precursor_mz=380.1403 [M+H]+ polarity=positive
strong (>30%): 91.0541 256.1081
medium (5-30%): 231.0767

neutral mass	379.1332
formula	C21H18FN3O3
diagnostic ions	91.0541 = benzyl/tropylium
smiles	O=C(c1cnc(OCc2ccccc2)cn1)N1CCOc2cccc(F)c2C1
instrument	Orbitrap ID-X
collision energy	30% (normalized)
